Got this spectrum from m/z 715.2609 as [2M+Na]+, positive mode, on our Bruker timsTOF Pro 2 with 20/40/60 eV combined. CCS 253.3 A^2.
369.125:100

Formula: C18H22N2O3S
Precursor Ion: C36H44N4NaO6S2+
